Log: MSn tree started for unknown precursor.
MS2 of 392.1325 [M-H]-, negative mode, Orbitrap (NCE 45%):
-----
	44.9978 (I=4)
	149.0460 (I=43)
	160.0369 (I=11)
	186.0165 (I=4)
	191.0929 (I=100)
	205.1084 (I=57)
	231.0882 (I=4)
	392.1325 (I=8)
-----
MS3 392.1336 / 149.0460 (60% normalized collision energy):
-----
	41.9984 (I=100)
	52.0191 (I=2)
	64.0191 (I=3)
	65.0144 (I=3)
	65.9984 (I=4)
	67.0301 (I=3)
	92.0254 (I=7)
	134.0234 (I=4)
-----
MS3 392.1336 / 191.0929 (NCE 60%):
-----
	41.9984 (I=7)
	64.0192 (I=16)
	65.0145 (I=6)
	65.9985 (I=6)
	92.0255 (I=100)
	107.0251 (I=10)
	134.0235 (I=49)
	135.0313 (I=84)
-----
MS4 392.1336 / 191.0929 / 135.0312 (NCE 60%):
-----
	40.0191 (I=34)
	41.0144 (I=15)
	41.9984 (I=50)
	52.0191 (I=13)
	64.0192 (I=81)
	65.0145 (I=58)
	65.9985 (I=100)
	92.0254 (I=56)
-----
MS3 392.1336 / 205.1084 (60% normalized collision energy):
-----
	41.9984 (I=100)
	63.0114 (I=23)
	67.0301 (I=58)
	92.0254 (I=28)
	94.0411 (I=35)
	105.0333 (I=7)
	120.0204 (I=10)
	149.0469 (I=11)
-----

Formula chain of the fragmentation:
C18H17F3N5O2-, minus C12H12F3NO gives C6H5N4O-
C18H17F3N5O2-, minus C9H6F3NO gives C9H11N4O-, minus C4H8 gives C5H3N4O-
{"formula": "C18H18F3N5O2", "smiles": "CC(C)(C)n1ncc2c(=O)n(CC(=O)Nc3ccccc3C(F)(F)F)cnc21"}
